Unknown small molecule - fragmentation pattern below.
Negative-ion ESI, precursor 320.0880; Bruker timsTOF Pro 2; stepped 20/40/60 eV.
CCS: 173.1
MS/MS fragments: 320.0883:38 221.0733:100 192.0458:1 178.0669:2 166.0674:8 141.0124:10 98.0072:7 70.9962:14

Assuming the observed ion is [M-H]-, M is 320.0880 + 1.0073 = 321.0953 Da.
Accurate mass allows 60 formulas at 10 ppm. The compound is C15H16FN3O2S (+1.7 ppm, 9 rings plus double bonds).
The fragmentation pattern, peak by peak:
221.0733 C11H10FN2O2-, loss of C4H5NS
166.0674 C9H9FNO-, loss of C6H6N2OS
141.0124 C5H5N2OS-, loss of C10H10FNO
98.0072 C4H4NS-, loss of C11H11FN2O2
Candidate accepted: s1cnc(C)c1C(=O)NCC(Cc1ccc(F)cc1)C(N)=O, C15H16FN3O2S.
